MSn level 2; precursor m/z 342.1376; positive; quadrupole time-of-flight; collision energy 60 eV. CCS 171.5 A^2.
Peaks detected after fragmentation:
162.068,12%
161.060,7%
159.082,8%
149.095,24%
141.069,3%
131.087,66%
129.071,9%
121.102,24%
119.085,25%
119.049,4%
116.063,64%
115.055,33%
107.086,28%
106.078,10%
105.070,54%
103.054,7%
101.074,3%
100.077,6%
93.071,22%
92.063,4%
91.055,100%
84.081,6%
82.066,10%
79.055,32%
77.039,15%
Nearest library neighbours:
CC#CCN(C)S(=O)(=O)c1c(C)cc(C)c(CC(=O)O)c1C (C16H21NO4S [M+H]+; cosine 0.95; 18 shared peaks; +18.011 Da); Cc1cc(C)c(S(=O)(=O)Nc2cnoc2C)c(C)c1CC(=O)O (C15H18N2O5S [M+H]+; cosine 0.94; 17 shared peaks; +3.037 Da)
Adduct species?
[M+H]+
Based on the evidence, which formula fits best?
C16H23NO5S
What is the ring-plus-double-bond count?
6
Proposed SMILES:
C1(C)C(O)CCN1S(=O)(=O)c1c(C)cc(C)c(CC(=O)O)c1C
